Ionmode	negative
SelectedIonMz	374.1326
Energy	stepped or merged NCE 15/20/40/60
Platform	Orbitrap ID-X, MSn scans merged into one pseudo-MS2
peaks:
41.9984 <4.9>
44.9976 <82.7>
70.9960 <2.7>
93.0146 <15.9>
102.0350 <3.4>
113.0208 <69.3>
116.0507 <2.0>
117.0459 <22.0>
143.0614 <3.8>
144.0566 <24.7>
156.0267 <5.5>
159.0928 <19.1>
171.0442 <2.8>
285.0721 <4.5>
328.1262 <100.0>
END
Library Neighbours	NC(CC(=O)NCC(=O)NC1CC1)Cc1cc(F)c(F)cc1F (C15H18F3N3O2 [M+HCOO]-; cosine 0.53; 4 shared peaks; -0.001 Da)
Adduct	[M+HCOO]-
Neutral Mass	329.1340
Formula	C18H17F2N3O
Precursor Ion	C19H18F2N3O3-
Fragments	328.1262 C18H16F2N3O-, 159.0928 C10H11N2-, 144.0566 C8H6N3-, 117.0459 C7H5N2-, 113.0208 C6H3F2-
Diagnostic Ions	41.9984 = cyanate
Groups	amide, benzene ring, pyrazole, aryl fluoride
Name	3,4-DIFLUORO-N-{[1-(PROPAN-2-YL)-1H-INDAZOL-3-YL]METHYL}BENZAMIDE
Smiles	CC(C)n1nc(CNC(=O)c2ccc(F)c(F)c2)c2ccccc21
